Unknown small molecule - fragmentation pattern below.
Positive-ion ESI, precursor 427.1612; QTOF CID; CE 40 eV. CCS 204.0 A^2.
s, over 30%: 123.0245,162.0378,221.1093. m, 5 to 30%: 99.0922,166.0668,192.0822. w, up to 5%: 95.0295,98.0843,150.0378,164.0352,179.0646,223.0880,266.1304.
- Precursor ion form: [M+H]+
- Any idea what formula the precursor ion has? C22H24FN4O2S+
- Write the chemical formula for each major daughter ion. 221.1093 C12H14FN2O+; 192.0822 C11H11FNO+; 166.0668 C9H9FNO+; 123.0245 C7H4FO+; 99.0922 C5H11N2+
- Interpret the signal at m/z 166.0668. C9H9FNO+
- Which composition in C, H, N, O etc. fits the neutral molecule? C22H23FN4O2S
- Which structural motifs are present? amide; tertiary amine; benzene ring; piperazine; thiazole; aryl fluoride
- Structure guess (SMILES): O=C(CN1CCN(C(=O)c2cccc(F)c2)CC1)NCCc1nc2ccccc2s1
